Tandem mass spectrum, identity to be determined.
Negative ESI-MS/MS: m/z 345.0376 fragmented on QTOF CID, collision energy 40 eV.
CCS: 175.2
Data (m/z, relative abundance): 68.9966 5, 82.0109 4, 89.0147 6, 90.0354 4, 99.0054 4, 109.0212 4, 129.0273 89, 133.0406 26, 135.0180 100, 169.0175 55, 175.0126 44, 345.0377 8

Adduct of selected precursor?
[M-H]-
Chemical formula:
C13H10ClF3N4O2
In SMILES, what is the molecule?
NC(=O)c1ccc(NC(=O)Cn2ccc(C(F)(F)F)n2)cc1Cl
